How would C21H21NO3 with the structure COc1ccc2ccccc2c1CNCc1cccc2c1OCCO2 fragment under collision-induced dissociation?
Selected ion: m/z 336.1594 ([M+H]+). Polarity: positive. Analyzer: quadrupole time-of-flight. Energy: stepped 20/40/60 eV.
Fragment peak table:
strong (>30%): 141.0705 [C11H9+] 171.0811 [C12H11O+]
medium (5-30%): 115.0546 [C9H7+]
weak (<5%): 128.0624 [C10H8+] 143.0850 [C11H11+]
CCS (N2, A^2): 177.9
